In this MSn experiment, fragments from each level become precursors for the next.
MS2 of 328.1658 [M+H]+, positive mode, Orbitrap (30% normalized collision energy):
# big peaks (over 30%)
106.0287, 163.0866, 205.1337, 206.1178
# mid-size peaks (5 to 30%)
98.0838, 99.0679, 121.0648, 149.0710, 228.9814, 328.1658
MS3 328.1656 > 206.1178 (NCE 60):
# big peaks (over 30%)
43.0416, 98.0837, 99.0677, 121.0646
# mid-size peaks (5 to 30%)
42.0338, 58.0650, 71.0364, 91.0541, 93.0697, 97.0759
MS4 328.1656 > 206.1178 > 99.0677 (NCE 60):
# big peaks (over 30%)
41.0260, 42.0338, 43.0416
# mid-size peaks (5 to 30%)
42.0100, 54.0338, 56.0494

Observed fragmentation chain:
C18H22N3O3+ -(C6H6N2O)-> C12H16NO2+ -(C7H7O)-> C5H9NO+
1. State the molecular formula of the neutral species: C18H21N3O3
2. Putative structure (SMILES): Cc1ccc(OCC(=O)NCCCNC(=O)c2cccnc2)cc1
3. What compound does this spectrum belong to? N-[3-(2-p-Tolyloxy-acetylamino)-propyl]-nicotinamide
